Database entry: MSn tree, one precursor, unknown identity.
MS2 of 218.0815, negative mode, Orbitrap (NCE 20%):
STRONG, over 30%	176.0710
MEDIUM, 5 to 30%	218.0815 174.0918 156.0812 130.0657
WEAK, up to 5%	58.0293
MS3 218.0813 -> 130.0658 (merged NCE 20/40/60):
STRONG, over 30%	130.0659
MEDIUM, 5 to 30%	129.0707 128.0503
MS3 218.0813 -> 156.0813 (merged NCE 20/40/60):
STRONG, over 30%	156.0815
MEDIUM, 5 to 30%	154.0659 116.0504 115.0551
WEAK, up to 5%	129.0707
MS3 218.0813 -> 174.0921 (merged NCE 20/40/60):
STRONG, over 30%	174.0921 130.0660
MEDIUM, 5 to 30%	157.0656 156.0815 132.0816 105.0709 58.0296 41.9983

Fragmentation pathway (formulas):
C12H12NO3- -(C3H4O3)-> C9H8N-
C12H12NO3- -(CH2O3)-> C11H10N-
C12H12NO3- -(CO2)-> C11H12NO-
{"adduct": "[M-H]-", "formula": "C12H13NO3", "smiles": "OC(=O)C1Cc2ccccc2CN1C(C)=O"}
